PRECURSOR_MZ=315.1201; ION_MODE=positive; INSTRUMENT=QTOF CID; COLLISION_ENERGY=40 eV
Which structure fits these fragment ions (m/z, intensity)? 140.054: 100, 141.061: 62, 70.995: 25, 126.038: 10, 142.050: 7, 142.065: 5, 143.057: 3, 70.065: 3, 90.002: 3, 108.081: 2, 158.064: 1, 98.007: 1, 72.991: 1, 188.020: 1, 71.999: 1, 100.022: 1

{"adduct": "[M+H]+", "neutral_mass": "314.1123", "fragments": "141.061 C7H11NS+, 140.054 C7H10NS+, 126.038 C6H8NS+, 90.002 C2H4NOS+, 70.995 C3H3S+, 70.065 C4H8N+", "formula": "C14H22N2O2S2", "name": "N-cyclopentyl-2-{[2-(propan-2-yl)-1,3-thiazol-4-yl]methanesulfinyl}acetamide", "smiles": "C(C)(C)c1nc(CS(=O)CC(=O)NC2CCCC2)cs1"}
